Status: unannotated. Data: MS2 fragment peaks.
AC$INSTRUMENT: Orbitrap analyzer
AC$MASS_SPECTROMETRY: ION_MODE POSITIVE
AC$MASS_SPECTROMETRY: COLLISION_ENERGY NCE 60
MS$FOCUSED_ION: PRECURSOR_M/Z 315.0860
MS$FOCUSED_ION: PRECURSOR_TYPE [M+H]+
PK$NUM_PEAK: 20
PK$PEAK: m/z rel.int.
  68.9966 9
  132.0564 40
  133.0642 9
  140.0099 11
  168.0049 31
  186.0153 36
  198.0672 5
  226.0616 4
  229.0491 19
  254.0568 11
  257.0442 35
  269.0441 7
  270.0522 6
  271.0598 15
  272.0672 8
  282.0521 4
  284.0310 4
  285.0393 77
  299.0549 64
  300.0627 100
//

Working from [M+H]+: M = 315.0860 - 1.0073 = 314.0787 Da.
The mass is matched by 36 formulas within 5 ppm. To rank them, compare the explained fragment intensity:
C15H16F2O3S -0.3 ppm, 100%
C17H14O6 -1.0 ppm, 100%
C10H14N6O4S -3.2 ppm, 100%
C8H16FN4O6P -1.4 ppm, 99%
C12H15ClN4O4 +1.7 ppm, 99%
Coverage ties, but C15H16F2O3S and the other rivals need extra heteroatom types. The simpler C17H14O6 is right (-1.0 ppm; RDBE 11).
Fragment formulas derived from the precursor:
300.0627 C16H12O6+, loss of a methyl radical (CH3)
299.0549 C16H11O6+, loss of CH4
285.0393 C15H9O6+, loss of C2H6
272.0672 C15H12O5+, loss of C2H3O
271.0598 C15H11O5+, loss of C2H4O
270.0522 C15H10O5+, loss of C2H5O
269.0441 C15H9O5+, loss of C2H6O
257.0442 C14H9O5+, loss of C3H6O
254.0568 C15H10O4+, loss of C2H5O2
Solution: Irisolidone (C17H14O6), SMILES o1cc(-c2ccc(OC)cc2)c(=O)c2c(O)c(OC)c(O)cc12.
Natural-product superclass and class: Shikimates and Phenylpropanoids; Isoflavonoids
